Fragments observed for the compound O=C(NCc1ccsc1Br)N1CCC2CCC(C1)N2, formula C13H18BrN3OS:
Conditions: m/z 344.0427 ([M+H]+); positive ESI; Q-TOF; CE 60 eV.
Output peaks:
- 30-100%: 174.922 [C5H4BrS+] 81.071 [C6H9+] 79.055 [C6H7+] 153.102 [C8H13N2O+] 82.066 [C5H8N+]
- 5-30%: 85.041 [C3H5N2O+] 111.055 [C5H7N2O+] 91.056 96.004 [C5H4S+] 108.083 110.097 [C7H12N+] 125.072 [C6H9N2O+] 99.057 [C4H7N2O+] 98.096 [C6H12N+] 80.049 [C5H6N+] 127.126
CCS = 167.2
